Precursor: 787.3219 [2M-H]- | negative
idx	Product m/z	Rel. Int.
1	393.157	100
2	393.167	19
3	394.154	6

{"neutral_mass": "394.1641", "formula": "C21H22N4O4", "precursor_ion": "C42H43N8O8-", "rdbe": "13", "instrument": "Bruker timsTOF Pro 2", "collision_energy": "20 eV", "ccs": "280.6"}
